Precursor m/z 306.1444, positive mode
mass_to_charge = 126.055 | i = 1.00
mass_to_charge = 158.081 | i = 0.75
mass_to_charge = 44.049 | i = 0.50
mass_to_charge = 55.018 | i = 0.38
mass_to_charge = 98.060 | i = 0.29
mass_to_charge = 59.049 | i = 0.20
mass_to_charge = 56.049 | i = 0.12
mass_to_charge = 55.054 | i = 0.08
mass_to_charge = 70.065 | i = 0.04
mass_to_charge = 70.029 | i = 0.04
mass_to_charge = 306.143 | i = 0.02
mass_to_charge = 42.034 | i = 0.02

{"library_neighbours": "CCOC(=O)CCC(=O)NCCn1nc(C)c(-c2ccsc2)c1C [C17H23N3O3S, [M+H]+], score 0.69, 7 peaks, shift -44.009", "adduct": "[M+H]+", "candidate_formulas": "C12H23ClF3NO2 (+0.6 ppm), C11H23F3NO3P (+1.2 ppm), C15H19N3O4 (-1.4 ppm), C7H21ClFN7O3 (-2.4 ppm), C16H20FN3S (+3.0 ppm); 13 CHNOPSFCl formulas within 5 ppm", "formula": "C15H19N3O4", "smiles": "COCCNC(=O)CCc1nc(-c2ccc(OC)cc2)no1", "instrument": "Orbitrap ID-X, MSn scans merged into one pseudo-MS2", "collision_energy": "merged NCE 15/20/40/60"}
